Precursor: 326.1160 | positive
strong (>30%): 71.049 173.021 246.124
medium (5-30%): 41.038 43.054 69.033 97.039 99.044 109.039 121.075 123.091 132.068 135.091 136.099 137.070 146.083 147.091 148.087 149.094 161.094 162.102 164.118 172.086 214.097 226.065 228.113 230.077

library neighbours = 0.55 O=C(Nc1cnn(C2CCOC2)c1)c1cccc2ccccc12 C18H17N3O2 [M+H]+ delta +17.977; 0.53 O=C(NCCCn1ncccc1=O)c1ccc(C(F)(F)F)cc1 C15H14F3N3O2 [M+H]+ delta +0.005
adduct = [M+H]+
candidate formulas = C9H17ClF5N5 (-1.7 ppm), C14H22ClF2NOS (+2.6 ppm), C20H14F3N (+2.7 ppm), C14H19N3O4S (-2.8 ppm), C8H18F3N3O7 (-3.0 ppm); 27 CHNOPSFCl formulas within 5 ppm
formula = C14H19N3O4S
fragments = 246.124 C13H16N3O2+, 226.065 C9H12N3O2S+, 162.102 C9H12N3+, 146.083 C9H10N2+, 71.049 C4H7O+, 69.033 C4H5O+, 43.054 C3H7+, 41.038 C3H5+
smiles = Cc1cc2c(cc1NC(=O)C1CCOC1)N(C)S(=O)(=O)N2C
instrument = Orbitrap ID-X
collision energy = NCE 60
